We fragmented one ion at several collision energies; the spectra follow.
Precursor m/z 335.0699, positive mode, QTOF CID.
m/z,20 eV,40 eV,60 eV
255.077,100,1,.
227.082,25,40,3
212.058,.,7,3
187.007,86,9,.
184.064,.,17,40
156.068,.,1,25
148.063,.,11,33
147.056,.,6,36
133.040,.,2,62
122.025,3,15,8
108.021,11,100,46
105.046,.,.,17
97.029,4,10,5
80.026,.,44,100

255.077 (C14H11N2O3+) rules the low-energy spectrum, and 80.026 (C5H4O+) rules the high-energy one.
Question: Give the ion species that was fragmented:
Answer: [M+H]+
Question: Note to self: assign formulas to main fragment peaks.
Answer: 255.077 C14H11N2O3+; 227.082 C13H11N2O2+; 148.063 C8H8N2O+; 147.056 C8H7N2O+; 133.040 C7H5N2O+; 105.046 C6H5N2+; 80.026 C5H4O+
Question: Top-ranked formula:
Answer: C15H14N2O5S
Question: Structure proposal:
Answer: c1(-c2ccc(OC)cc2)noc(-c2ccc(CS(C)(=O)=O)o2)n1
